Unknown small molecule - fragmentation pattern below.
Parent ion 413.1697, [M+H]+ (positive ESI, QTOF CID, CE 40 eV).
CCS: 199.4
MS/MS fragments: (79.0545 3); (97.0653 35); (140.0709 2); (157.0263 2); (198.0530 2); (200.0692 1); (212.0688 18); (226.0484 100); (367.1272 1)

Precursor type [M+H]+; M(neutral) = 413.1697 - 1.0073 = 412.1624 Da.
Accurate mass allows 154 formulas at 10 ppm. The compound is C20H23F3N2O4 (+3.5 ppm, 9 rings plus double bonds).
Can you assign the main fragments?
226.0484 C11H7F3NO+, loss of C9H17NO3
97.0653 C6H9O+, loss of C14H15F3N2O3
Assign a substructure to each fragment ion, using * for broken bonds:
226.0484 *C(=O)c1cc2cc(C(F)(F)F)ccc2n1C
97.0653 *CC1(*)CCCOC1
The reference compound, c12cc(C(F)(F)F)ccc1n(C)c(C(=O)NCC1(C(=O)OCC)CCCOC1)c2, has the formula C20H23F3N2O4.
